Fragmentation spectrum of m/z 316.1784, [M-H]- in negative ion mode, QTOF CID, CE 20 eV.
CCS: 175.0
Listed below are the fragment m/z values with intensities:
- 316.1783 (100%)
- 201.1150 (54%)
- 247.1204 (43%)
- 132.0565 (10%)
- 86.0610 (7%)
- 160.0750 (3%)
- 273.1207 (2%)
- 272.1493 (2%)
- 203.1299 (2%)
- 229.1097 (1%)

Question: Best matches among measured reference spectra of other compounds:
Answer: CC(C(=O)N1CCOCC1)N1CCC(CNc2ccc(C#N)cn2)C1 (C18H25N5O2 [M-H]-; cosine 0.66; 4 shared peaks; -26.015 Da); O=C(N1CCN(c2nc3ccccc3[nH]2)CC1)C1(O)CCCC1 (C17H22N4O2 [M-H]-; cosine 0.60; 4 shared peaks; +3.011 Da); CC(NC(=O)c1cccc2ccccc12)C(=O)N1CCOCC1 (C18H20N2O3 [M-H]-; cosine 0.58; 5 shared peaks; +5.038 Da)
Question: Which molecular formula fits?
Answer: C16H23N5O2
Question: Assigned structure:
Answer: CC(C)C(Nc1ccnc2c1cnn2C)C(=O)N1CCOCC1
Question: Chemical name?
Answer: 3-methyl-2-({1-methyl-1H-pyrazolo[3,4-b]pyridin-4-yl}amino)-1-(morpholin-4-yl)butan-1-one
